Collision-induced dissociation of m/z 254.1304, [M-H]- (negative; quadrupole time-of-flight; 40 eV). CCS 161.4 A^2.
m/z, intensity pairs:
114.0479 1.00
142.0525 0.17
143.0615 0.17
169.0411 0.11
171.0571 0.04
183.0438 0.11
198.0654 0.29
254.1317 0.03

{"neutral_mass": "255.1372", "formula": "C15H17N3O", "smiles": "CN(CC1CC1)C(=O)c1c[nH]nc1-c1ccccc1"}
